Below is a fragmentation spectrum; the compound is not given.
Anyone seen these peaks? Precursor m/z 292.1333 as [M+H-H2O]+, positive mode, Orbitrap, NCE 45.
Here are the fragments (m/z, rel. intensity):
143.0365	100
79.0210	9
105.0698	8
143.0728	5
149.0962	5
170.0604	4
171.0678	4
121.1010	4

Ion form [M+H-H2O]+; neutral M computed as 292.1333 + 17.0033 = 309.1366.
17 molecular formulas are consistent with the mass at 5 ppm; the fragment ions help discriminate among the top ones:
C10H21FN5O3P -0.1 ppm, 94%
C19H19NO3 +0.3 ppm, 91%
C11H21ClFN5O2 -0.6 ppm, 94%
C9H17F2N7O3 +1.6 ppm, 91%
C13H20N5O2P +3.6 ppm, 94%
Fragment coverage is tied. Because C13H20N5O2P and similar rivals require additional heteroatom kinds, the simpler C19H19NO3 is chosen (+0.3 ppm; RDBE 11).
What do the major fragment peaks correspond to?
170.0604 C11H8NO+, loss of C8H10O
149.0962 C10H13O+, loss of C9H5NO
143.0728 C10H9N+, loss of C9H9O2
143.0365 C9H5NO+, loss of C10H13O
105.0698 C8H9+, loss of C11H9NO2
Bond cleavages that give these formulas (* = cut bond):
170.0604 *CCn1cc(C(*)=O)c2ccccc21
149.0962 *CCOc1cc(C)ccc1C
143.0728 *CCn1cc(*)c2ccccc21
143.0365 *C(=O)c1cn(*)c2ccccc12
What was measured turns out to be Cc1ccc(C)c(OCCn2cc(C(=O)O)c3ccccc32)c1, i.e. C19H19NO3.
